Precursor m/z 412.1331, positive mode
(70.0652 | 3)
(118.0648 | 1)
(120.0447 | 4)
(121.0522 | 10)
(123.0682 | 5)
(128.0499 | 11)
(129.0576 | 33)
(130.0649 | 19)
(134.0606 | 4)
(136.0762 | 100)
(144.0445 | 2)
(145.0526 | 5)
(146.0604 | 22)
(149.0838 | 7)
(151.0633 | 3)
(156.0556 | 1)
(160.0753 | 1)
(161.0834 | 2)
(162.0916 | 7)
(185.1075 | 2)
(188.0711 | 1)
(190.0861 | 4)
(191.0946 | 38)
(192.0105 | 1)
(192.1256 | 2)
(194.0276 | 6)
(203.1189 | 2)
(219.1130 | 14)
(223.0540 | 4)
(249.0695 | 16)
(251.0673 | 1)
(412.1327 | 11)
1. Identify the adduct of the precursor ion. [M+H]+
2. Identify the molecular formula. C21H21N3O4S
3. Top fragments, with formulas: 191.0946 C11H13NO2+; 136.0762 C8H10NO+; 129.0576 C9H7N+
4. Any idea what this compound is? N-[1-(2-methoxyphenyl)-2-oxopyrrolidin-3-yl]-N-methylisoquinoline-5-sulfonamide
5. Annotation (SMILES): COc1ccccc1N1CCC(N(C)S(=O)(=O)c2cccc3cnccc23)C1=O
6. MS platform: Bruker timsTOF Pro 2
7. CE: 40 eV
8. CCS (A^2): 196.2
